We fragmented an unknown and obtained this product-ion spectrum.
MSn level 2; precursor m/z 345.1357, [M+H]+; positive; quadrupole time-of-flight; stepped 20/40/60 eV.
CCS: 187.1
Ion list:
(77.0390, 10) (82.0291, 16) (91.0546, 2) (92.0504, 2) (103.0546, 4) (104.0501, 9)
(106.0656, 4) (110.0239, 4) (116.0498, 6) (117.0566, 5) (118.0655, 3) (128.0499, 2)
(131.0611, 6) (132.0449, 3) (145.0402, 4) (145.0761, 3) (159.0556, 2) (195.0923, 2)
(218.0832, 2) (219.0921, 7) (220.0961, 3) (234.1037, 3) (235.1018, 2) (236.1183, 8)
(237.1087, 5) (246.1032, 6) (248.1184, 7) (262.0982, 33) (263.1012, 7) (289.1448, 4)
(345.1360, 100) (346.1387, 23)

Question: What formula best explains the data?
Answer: C20H16N4O2
Question: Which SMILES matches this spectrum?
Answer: Cc1cc(C(=O)Nc2cc(-c3ccccc3)nn2-c2ccccc2)on1
